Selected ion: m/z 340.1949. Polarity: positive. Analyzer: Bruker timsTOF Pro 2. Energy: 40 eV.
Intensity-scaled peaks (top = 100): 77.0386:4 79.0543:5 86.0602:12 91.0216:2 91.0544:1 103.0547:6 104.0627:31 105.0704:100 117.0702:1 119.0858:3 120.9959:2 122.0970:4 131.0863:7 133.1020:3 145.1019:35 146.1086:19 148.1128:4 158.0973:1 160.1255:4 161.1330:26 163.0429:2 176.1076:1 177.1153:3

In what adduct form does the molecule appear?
[M+H]+
What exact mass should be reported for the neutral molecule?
339.1868
Which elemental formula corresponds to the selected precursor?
C18H30NO3S+
Top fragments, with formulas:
161.1330 C12H17+, 146.1086 C11H14+, 145.1019 C11H13+, 131.0863 C10H11+, 105.0704 C8H9+, 104.0627 C8H8+, 103.0547 C8H7+, 86.0602 C4H8NO+
What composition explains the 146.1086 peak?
C11H14+
Name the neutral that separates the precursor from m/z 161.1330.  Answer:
C6H13NO3S
Motif-indicating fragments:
77.0386 = phenyl
What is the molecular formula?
C18H29NO3S
How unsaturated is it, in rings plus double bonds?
5
What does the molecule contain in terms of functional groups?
amide, sulfone, benzene ring
Substance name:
N-[2-(4-tert-butylphenyl)ethyl]-2-(propane-1-sulfonyl)propanamide
Putative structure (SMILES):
c1cc(C(C)(C)C)ccc1CCNC(=O)C(C)S(=O)(=O)CCC
